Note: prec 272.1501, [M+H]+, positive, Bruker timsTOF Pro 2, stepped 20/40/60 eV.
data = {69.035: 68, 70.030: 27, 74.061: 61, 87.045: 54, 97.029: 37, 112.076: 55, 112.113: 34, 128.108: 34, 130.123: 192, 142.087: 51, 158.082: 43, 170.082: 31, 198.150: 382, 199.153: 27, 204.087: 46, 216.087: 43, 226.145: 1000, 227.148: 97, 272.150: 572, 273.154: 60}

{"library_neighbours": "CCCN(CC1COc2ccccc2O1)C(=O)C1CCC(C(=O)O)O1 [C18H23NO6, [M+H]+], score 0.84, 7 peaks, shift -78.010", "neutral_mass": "271.1420", "candidate_formulas": "C13H21NO5 (+3.1 ppm), C7H22N5O4P (+6.9 ppm), C12H22N3O2P (-7.9 ppm); 13 CHNOPSFCl formulas within 10 ppm", "formula": "C13H21NO5", "precursor_ion": "C13H22NO5+", "groups": "carboxylic acid; amide; morpholine", "smiles": "CC(C)C1CN(C(=O)C2CCC(C(=O)O)O2)CCO1"}
